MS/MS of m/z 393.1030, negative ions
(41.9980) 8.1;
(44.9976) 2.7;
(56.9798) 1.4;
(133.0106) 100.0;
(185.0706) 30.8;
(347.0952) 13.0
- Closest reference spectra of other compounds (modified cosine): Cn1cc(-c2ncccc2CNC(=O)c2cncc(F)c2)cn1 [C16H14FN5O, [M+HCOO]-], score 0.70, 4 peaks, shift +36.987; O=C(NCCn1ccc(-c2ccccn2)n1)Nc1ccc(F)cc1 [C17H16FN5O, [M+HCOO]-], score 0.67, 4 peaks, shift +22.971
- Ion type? [M+HCOO]-
- Which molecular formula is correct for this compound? C19H16N4OS
- Ion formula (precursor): C20H17N4O3S-
- Which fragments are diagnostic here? 41.9980 = cyanate
- Identify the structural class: Organoheterocyclic compounds > Indoles and derivatives > Indoles
- Structure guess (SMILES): O=C(NCCc1c[nH]c2ccccc12)c1snnc1-c1ccccc1
- Substance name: EiM08-12314
- Which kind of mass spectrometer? Orbitrap ID-X
- Which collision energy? stepped or merged NCE 15/20/60
